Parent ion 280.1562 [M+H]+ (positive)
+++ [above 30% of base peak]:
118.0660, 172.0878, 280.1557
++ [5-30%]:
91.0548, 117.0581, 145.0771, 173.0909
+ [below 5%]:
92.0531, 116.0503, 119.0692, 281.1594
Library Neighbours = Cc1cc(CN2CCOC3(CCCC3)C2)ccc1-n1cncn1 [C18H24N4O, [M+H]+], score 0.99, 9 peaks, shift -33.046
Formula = C16H17N5
Fragments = 172.0878 C10H10N3+; 118.0660 C8H8N+; 117.0581 C8H7N+
Diagnostic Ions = 91.0548 = benzyl/tropylium
Smiles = Cc1cccc(NCc2ccc(-n3cncn3)c(C)c2)n1
Instrument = Bruker timsTOF Pro 2
Collision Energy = 20/40/60 eV combined
Ccs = 166.8
